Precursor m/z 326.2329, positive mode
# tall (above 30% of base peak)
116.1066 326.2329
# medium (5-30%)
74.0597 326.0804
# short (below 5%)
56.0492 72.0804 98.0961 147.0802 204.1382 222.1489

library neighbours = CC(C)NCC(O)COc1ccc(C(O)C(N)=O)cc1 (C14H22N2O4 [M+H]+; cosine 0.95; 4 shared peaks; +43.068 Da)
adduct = [M+H]+
candidate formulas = C18H31NO4 (+1.0 ppm), C11H31N7O2S (-1.1 ppm), C15H32FNO5 (-2.5 ppm), C13H32ClN5O2 (+3.6 ppm), C12H32N5O3P (+4.1 ppm); 7 CHNOPSFCl formulas within 5 ppm
formula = C18H31NO4
class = Benzylethers
name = Bisoprolol
smiles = CC(C)NCC(O)COc1ccc(COCCOC(C)C)cc1
instrument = Orbitrap ID-X
collision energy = 20% (normalized)
